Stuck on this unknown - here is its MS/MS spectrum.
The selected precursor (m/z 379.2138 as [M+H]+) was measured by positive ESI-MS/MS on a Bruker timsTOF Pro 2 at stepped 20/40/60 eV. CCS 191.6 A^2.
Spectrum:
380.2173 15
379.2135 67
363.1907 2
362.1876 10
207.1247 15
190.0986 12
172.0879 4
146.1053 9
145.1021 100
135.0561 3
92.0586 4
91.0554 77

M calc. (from [M+H]+): 379.2138 - 1.0073 = 378.2065 Da
Candidate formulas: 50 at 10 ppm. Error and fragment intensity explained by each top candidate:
C19H27FN4O3 -0.5 ppm, 93%
C20H31N2O3P -1.9 ppm, 93%
C21H31ClN2O2 -2.3 ppm, 93%
C22H26N4O2 +2.5 ppm, 93%
Candidate C22H26N4O2 preferred (+2.5 ppm, RDBE 12); candidates such as C19H27FN4O3 achieve the same coverage only with more heteroatom kinds.
Reading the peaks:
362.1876 C22H24N3O2+, loss of ammonia (H3N)
207.1247 C10H15N4O+, loss of C12H12O
190.0986 C10H12N3O+, loss of C12H15NO
172.0879 C10H10N3+, loss of C12H17NO2
145.1021 C11H13+, loss of C11H14N4O2
91.0554 C7H7+, loss of C15H20N4O2
What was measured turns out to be NC(=O)c1cccnc1N1CCN(C(=O)C2(c3ccccc3)CCCC2)CC1, i.e. C22H26N4O2.
